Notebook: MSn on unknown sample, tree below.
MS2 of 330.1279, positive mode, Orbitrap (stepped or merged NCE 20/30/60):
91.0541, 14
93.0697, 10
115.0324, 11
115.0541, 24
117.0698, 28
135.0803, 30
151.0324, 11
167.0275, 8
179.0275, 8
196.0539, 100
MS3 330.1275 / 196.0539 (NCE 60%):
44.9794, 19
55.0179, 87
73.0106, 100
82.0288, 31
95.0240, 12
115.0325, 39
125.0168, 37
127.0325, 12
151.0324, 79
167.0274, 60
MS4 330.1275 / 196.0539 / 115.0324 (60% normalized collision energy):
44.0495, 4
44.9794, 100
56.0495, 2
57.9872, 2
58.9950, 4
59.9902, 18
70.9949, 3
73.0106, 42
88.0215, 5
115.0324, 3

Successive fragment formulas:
C17H20N3O2S+, minus C9H10O gives C8H10N3OS+
adduct: [M+H]+
formula: C17H19N3O2S
smiles: Cc1cn2c(=O)cc(CNC(CO)c3ccccc3C)nc2s1
